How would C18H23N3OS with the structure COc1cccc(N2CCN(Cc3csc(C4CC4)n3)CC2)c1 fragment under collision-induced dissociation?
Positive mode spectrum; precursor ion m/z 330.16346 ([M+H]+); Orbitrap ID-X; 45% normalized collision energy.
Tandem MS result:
#M/Z	height [%]	Ion
68.04910	4	C4H6N+
70.99461	16
136.07523	6	C8H10NO+
138.03673	100	C7H8NS+
150.09093	60	C9H12NO+
191.11757	10	C11H15N2O+
192.12530	9	C11H16N2O+
330.16357	3	C18H24N3OS+
